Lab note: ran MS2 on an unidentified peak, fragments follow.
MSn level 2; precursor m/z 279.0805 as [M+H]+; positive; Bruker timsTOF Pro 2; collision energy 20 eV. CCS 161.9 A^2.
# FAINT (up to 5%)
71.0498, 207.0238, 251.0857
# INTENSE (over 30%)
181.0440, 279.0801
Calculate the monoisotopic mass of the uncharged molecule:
278.0725
Formula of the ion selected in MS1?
C13H15N2O3S+
Identify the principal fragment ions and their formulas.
181.0440 C8H9N2OS+
What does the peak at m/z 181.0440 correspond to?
C8H9N2OS+
Which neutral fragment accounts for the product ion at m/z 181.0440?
C5H6O2
From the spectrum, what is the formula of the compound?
C13H14N2O3S
How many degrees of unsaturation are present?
8
Groups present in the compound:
amide; methoxy; benzene ring; thiazole
What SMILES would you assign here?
COc1ccc2nc(NC(=O)C3CCCO3)sc2c1
